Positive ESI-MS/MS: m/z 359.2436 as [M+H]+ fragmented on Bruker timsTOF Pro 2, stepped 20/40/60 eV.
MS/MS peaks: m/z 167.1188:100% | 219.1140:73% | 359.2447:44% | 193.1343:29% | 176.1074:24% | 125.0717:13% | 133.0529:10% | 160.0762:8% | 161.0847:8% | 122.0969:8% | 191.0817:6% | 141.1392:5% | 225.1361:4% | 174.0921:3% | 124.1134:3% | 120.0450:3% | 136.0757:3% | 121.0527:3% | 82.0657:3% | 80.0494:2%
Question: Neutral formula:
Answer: C20H30N4O2
Question: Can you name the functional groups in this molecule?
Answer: methoxy, tertiary amine, aniline nitrogen, urea, benzene ring, pyrrolidine
Question: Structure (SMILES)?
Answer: COc1ccccc1N1CCC(NC(=O)NCC2CCN(C3CC3)C2)C1
